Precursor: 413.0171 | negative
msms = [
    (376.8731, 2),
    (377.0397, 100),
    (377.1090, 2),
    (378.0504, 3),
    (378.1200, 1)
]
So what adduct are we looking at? [M+Cl]-. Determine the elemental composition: C14H19ClN2O4S2. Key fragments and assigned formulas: 378.0504 C14H19ClN2O4S2-, 377.0397 C14H18ClN2O4S2-. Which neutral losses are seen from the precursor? Cl (a chlorine radical) to 378.0504; ClH (hydrogen chloride) to 377.0397. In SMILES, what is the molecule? O=S(=O)(NC1CCCN(S(=O)(=O)C2CC2)C1)c1ccccc1Cl. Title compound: 2-chloro-N-[(3R)-1-(cyclopropanesulfonyl)piperidin-3-yl]benzene-1-sulfonamide. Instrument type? Bruker timsTOF Pro 2. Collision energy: 20 eV. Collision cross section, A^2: 185.4.
